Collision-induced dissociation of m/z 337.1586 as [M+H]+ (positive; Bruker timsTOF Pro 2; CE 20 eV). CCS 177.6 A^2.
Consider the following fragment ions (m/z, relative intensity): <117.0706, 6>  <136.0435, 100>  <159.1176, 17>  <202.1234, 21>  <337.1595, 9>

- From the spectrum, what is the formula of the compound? C17H24N2O3S
- Report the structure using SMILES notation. CC1(CNC(=O)N2CCS(=O)(=O)CC2)CCCc2ccccc21
